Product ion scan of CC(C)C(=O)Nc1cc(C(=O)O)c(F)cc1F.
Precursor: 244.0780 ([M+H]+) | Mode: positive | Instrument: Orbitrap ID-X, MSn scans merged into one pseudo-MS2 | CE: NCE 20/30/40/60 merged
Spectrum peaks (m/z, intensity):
over 30%: 156.0254	226.0674. 5 to 30%: 41.0385	43.0542	101.0197	126.0349	128.0306	244.0778.
